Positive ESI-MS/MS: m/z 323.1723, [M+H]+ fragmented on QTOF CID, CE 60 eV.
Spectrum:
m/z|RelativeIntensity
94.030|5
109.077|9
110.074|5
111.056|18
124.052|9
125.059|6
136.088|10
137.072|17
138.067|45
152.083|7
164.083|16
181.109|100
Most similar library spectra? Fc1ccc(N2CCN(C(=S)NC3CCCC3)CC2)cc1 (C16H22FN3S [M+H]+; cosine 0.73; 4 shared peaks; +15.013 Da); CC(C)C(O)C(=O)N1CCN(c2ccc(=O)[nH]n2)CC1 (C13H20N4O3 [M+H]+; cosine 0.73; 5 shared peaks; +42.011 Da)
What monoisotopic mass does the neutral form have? 322.1641
Predicted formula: C15H22N4O4
Identify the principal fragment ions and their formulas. 181.109 C8H13N4O+; 164.083 C8H10N3O+; 138.067 C6H8N3O+; 137.072 C7H9N2O+; 136.088 C7H10N3+; 124.052 C5H6N3O+; 111.056 C5H7N2O+; 109.077 C6H9N2+
Q: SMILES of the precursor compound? CCOc1cc(N2CCN(C3(C(=O)O)CCOC3)CC2)ncn1
